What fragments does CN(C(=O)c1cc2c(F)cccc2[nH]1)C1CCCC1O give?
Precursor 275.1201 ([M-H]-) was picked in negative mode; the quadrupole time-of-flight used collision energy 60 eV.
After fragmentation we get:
134.0407 100 C8H5FN-
114.0343 44 C8H4N-
133.0328 37 C8H4FN-
113.0264 20 C8H3N-
147.0489 4
184.0557 3
198.0727 2
Ion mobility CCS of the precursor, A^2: 163.6
